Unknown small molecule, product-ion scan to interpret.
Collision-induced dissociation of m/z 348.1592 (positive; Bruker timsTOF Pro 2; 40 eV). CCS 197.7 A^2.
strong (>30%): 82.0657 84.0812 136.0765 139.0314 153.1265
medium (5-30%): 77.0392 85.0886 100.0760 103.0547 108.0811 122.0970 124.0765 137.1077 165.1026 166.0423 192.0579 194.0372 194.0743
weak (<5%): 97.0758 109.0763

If [M+H]+ is correct, the neutral compound is 348.1592 - 1.0073 = 347.1519 Da.
59 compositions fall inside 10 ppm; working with C17H22ClN5O (+1.8 ppm; RDBE 9).
Identify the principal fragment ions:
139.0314 C8H8Cl+, loss of C9H15N5O
103.0547 C8H7+, loss of C9H16ClN5O
85.0886 C5H11N+, loss of C12H12ClN4O
84.0812 C5H10N+, loss of C12H13ClN4O; tetrahydropyridinium (piperidine type)
82.0657 C5H8N+, loss of C12H15ClN4O
Cleavage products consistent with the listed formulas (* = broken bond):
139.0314 *C(C)c1cccc(Cl)c1
103.0547 *c1cccc(C(*)C)c1
85.0886 *C1CCNCC1
84.0812 *C1CCNCC1
Formula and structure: C17H22ClN5O; Cc1c(C(=O)NC(C)c2cccc(Cl)c2)nnn1C1CCNCC1
